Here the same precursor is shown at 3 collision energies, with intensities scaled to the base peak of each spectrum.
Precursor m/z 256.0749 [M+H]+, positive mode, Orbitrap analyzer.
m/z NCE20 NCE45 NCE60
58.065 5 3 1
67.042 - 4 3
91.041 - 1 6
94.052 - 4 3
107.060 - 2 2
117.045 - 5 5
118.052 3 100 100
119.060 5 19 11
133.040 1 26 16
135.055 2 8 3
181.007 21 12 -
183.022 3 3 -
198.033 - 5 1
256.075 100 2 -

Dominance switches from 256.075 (C10H14N3O3S+) to 118.052 (C7H6N2+) across the collision energy range.
1. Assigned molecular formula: C10H13N3O3S
2. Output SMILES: CC(O)CNS(=O)(=O)c1c[nH]c2ncccc12
